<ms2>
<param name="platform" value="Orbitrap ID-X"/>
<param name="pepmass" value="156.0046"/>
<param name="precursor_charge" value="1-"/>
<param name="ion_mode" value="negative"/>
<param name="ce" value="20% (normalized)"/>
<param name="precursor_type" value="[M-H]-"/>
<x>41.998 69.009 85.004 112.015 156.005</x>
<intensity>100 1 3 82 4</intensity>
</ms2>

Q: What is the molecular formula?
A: C4H3N3O4
Q: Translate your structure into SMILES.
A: O=C(O)c1nc(=O)[nH]c(=O)[nH]1
Q: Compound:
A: Oxonic Acid
